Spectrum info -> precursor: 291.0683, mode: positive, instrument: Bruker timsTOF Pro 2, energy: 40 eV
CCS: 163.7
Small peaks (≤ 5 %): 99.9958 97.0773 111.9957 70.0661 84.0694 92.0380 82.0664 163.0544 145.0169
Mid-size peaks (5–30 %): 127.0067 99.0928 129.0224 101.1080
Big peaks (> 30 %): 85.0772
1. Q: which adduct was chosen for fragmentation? [M+H]+
2. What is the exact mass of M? 290.0604
3. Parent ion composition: C10H16ClN4O2S+
4. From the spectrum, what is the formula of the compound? C10H15ClN4O2S
5. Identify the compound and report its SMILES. CC1CNCCN1S(=O)(=O)c1cc(Cl)cnc1N
